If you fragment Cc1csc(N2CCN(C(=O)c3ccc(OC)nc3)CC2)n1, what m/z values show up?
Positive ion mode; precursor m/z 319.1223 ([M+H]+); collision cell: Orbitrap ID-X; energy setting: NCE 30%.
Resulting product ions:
[180.984,25%]  [162.974,21%]  [136.039,100%](C7H6NO2+)
